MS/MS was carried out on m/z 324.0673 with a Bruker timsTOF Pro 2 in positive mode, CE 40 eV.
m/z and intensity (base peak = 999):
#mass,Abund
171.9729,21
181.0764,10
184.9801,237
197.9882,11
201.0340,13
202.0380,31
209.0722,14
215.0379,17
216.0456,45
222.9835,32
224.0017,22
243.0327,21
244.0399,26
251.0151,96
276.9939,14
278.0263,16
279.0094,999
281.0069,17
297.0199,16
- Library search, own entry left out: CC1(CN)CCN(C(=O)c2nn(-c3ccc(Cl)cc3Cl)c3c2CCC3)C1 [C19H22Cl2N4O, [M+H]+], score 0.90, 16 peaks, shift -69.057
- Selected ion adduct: [M+H]+
- Formula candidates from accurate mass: C15H15Cl2N3O (+2.5 ppm), C16H7F2N5O (-5.7 ppm), C11H13N7OS2 (-7.0 ppm), C15H10N5O2P (+8.7 ppm), C12H15ClFNO6 (+8.8 ppm); 81 CHNOPSFCl formulas within 10 ppm
- What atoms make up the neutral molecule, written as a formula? C15H15Cl2N3O
- Report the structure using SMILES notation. c12c(C(=O)NCC)nn(-c3ccc(Cl)cc3Cl)c1CCC2
- What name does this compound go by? 1-(2,4-dichlorophenyl)-N-ethyl-1H,4H,5H,6H-cyclopenta[c]pyrazole-3-carboxamide
